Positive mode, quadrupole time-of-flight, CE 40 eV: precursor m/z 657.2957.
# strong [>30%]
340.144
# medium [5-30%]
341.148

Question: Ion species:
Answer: [2M+Na]+
Question: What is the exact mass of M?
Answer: 317.1540
Question: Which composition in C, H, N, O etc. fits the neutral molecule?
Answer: C17H20FN3O2
